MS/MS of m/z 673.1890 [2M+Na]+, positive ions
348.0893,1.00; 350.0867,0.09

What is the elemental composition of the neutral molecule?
C16H15N5OS
What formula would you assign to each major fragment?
348.0893 C16H15N5NaOS+
Which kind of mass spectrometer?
Bruker timsTOF Pro 2
Energy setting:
40 eV
CCS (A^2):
266.6
